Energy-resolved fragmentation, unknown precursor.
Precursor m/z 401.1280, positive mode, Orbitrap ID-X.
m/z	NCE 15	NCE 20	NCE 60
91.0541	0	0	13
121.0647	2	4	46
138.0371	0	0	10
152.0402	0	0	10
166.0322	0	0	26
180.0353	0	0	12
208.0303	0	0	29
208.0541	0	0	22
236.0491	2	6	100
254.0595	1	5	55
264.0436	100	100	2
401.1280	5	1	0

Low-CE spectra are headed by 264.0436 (C11H10N3O3S+); high-CE spectra are headed by 236.0491 (C10H10N3O2S+).
Adduct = [M+H]+
Fragments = 264.0436 C11H10N3O3S+, 236.0491 C10H10N3O2S+, 208.0541 C9H10N3OS+, 208.0303 C9H8N2O2S+, 180.0353 C8H8N2OS+, 121.0647 C8H9O+, 91.0541 C7H7+
Formula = C19H20N4O4S
Smiles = C1CC1N1C(=O)CSc2cnn(CC(=O)NCc3cccc(OC)c3)c(=O)c21
